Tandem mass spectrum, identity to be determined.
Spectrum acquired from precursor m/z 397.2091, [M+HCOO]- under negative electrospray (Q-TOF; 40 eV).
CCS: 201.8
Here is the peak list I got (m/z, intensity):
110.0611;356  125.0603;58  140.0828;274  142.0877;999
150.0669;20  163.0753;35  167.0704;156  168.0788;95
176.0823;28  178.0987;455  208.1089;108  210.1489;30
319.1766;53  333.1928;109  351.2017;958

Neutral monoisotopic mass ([M+HCOO]-): 397.2091 - 44.9982 = 352.2109 Da
formula_candidates=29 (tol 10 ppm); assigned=C17H28N4O4; error=-0.4 ppm; rdbe=6
Taking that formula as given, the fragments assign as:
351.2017 C17H27N4O4-, loss of formic acid from the adduct (CH2O2)
333.1928 C17H25N4O3-, loss of CH4O3
178.0987 C9H12N3O-, loss of C9H17NO5
167.0704 C9H11O3-, loss of C9H18N4O3
142.0877 C7H12NO2-, loss of C11H17N3O4
140.0828 C6H10N3O-, loss of C12H19NO5
110.0611 C6H8NO-, loss of C12H21N3O5
Substructures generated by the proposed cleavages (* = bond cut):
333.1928 *C1CC(c2nn(C)c(=O)n2C)CC1CNC(=O)CC1(COC)CC1
178.0987 *C1CC(c2nn(C)c(=O)n2C)CC1*
142.0877 *NC(=O)CC1(COC)CC1
Pretty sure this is COCC1(CC(=O)NCC2CC(c3nn(C)c(=O)n3C)CC2O)CC1 - formula checks out as C17H28N4O4.
Exact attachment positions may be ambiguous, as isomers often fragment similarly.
